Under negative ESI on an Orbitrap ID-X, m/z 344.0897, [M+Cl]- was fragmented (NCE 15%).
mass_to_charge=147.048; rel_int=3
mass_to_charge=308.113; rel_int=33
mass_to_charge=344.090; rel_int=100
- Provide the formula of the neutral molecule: C13H21F2NO3S
- Detected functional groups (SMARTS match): amide, sulfone
- Which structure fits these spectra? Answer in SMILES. O=C(CS(=O)(=O)C1CCCC1)NC1CCC(F)(F)CC1
